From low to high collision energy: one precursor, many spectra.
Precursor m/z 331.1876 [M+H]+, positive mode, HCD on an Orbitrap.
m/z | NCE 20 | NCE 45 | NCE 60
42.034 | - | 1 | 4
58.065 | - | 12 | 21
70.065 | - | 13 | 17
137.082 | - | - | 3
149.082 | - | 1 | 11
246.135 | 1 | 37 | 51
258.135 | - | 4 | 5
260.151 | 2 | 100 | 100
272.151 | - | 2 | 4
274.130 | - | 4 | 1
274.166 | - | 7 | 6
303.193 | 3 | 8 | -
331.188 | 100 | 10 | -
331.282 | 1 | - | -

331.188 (C16H23N6O2+) is most intense at low collision energy but is overtaken by 260.151 (C13H18N5O+) at high collision energy.
Fragments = 260.151 C13H18N5O+; 246.135 C12H16N5O+; 149.082 C7H9N4+; 70.065 C4H8N+; 58.065 C3H8N+
Formula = C16H22N6O2
Smiles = N1(C)CCN(c2cc(N3CCC4(CNC(=O)C4)C3)ncn2)CC1=O
